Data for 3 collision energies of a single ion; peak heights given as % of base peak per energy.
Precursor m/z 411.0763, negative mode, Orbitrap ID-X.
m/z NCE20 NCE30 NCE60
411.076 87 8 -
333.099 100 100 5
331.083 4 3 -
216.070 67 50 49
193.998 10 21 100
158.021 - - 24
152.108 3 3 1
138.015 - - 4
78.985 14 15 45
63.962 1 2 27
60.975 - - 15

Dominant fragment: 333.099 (C15H17ClF3N2O-) at low energy, 193.998 (C7H4ClF3N-) at high energy.
Q: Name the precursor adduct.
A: [M-H]-
Q: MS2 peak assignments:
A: 333.099 C15H17ClF3N2O-, 216.070 C9H14NO3S-, 193.998 C7H4ClF3N-, 78.985 CH3O2S-, 63.962 O2S-, 60.975 CHOS-
Q: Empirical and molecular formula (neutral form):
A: C16H20ClF3N2O3S
Q: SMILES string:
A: CS(=O)(=O)N(CC(=O)Nc1cc(C(F)(F)F)ccc1Cl)C1CCCCC1
